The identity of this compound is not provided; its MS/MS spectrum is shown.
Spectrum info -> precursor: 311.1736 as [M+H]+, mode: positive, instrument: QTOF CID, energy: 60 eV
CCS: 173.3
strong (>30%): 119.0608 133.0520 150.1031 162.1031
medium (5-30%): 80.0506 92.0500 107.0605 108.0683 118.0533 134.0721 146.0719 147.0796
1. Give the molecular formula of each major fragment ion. 162.1031 C9H12N3+, 150.1031 C8H12N3+, 119.0608 C7H7N2+
2. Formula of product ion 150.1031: C8H12N3+
3. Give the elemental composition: C15H18N8
4. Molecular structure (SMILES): CN(C)c1ncnc2c1CN(c1ncnc3c1cnn3C)CC2
5. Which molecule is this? N,N-dimethyl-6-{1-methyl-1H-pyrazolo[3,4-d]pyrimidin-4-yl}-5H,6H,7H,8H-pyrido[4,3-d]pyrimidin-4-amine
